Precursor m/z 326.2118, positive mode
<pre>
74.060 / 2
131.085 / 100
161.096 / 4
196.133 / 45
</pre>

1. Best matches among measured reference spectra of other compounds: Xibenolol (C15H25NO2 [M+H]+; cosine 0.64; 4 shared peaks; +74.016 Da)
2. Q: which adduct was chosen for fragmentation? [M+H]+
3. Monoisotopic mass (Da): 325.2042
4. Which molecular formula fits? C21H27NO2
5. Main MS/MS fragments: 196.133 C11H18NO2+; 161.096 C11H13O+; 131.085 C10H11+
6. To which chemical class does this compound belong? Tetralins
7. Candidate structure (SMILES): c1ccc(CC)c(OCC(O)CNC2CCCc3ccccc32)c1
8. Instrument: Orbitrap ID-X
9. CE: 20% (normalized)
